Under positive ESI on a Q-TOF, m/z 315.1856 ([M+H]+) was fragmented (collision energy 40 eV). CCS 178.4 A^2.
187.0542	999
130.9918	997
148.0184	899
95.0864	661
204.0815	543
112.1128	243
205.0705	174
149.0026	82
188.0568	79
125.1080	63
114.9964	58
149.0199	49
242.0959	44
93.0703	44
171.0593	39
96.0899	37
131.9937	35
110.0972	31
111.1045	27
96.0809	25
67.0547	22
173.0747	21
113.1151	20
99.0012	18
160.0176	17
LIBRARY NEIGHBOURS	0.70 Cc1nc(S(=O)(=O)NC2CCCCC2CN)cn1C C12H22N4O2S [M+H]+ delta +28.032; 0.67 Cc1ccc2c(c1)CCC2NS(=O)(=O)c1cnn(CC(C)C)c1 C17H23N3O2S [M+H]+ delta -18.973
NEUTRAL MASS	314.1776
FORMULA	C14H26N4O2S
SMILES	CCC(C)n1cnc(S(=O)(=O)NC2CCCCC2CN)c1
